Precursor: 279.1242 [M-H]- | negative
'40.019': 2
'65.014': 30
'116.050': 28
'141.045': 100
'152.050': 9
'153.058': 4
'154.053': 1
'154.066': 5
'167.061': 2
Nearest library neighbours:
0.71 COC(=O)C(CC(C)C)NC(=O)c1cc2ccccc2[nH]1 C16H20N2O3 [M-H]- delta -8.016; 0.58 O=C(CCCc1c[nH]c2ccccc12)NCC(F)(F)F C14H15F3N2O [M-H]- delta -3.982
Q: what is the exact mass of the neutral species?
280.1324
Give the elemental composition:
C16H16N4O
Which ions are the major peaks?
116.050 C8H6N-; 65.014 C3HN2-
Substructures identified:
amide, benzene ring, indole, pyrazole
Molecular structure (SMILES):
O=C(NCC1CC1)c1cc(-c2c[nH]c3ccccc23)n[nH]1
MS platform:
Orbitrap ID-X
Energy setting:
NCE 60%
